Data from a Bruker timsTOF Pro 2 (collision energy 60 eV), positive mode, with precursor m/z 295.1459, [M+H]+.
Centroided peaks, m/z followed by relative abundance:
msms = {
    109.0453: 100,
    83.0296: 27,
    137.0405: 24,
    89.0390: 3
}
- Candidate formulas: C8H19FN8OS (-0.1 ppm), C15H19FN2O3 (+2.2 ppm), C13H24FO4P (-3.4 ppm), C10H19F5N2O2 (+6.6 ppm), C23H18 (-7.6 ppm); 25 CHNOPSFCl formulas within 10 ppm
- Elemental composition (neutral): C15H19FN2O3
- Interpreted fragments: 137.0405 C8H6FO+, 109.0453 C7H6F+
- Substructure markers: 109.0453 = fluorobenzyl
- What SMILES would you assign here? Cc1cc(C(=O)N2CCCN(CC(=O)O)CC2)ccc1F
